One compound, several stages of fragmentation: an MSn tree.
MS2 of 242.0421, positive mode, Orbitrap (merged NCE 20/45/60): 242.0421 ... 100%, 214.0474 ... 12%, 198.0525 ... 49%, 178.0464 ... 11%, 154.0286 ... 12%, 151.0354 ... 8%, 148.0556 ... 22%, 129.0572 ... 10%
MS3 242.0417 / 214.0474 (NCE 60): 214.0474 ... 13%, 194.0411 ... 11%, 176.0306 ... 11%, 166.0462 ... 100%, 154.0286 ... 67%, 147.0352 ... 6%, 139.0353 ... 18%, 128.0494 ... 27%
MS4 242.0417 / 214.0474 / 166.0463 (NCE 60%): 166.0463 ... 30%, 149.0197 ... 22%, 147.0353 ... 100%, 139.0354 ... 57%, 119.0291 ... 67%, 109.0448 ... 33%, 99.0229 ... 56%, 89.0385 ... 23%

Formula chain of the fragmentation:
C11H7F3NO2+, minus CO gives C10H7F3NO+
{"adduct": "[M+H]+", "formula": "C11H6F3NO2", "smiles": "O=C(O)c1cnc2ccccc2c1C(F)(F)F", "name": "4-(trifluoromethyl)quinoline-3-carboxylic Acid"}
